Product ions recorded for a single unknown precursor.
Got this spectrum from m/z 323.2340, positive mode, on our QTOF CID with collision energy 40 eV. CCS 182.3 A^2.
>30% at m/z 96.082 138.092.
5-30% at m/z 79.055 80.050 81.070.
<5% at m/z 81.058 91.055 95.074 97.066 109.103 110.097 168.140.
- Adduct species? [M+H]+
- What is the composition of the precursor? C18H31N2O3+
- Which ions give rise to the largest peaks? 168.140 C10H18NO+, 138.092 C8H12NO+, 97.066 C6H9O+, 96.082 C6H10N+, 81.070 C6H9+, 81.058 C5H7N+, 80.050 C5H6N+, 79.055 C6H7+
- Loss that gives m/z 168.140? C8H13NO2
- Deduce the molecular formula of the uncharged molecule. C18H30N2O3
- What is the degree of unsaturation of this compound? 5
- Identify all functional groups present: amide, alcohol, long alkyl chain
- Structure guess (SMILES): Cc1noc(C)c1C(C)(C)NC(=O)C(O)C1CCCCCCC1
- Compound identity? 2-cyclooctyl-N-[2-(3,5-dimethyl-1,2-oxazol-4-yl)propan-2-yl]-2-hydroxyacetamide
